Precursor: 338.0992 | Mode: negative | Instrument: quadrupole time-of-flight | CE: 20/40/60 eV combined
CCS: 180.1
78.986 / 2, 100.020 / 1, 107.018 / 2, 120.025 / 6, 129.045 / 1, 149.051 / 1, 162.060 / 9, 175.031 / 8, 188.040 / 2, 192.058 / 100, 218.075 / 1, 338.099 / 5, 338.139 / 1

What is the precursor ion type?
[M-H]-
Candidate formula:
C15H18FN3O3S
Fragmentation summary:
192.058 C9H7FN3O-; 175.031 C9H4FN2O-; 162.060 C6H12NO2S-
Predicted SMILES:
CC1CCC(NC(=O)NCc2ccc(C#N)c(F)c2)CS1(=O)=O
